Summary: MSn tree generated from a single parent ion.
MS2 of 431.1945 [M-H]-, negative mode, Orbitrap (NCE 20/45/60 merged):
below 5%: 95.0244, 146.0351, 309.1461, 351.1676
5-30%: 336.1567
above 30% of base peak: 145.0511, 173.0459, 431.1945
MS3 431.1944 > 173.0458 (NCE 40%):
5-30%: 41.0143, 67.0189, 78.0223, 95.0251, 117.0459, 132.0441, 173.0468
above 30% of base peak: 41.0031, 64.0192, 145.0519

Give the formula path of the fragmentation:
C22H23N8O2- -(C14H18N4O)-> C8H5N4O-
{"formula": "C22H24N8O2", "smiles": "N1(c2ccccn2)CCN(C(=O)CCc2nnc3ccc(NCc4ccco4)nn23)CC1"}
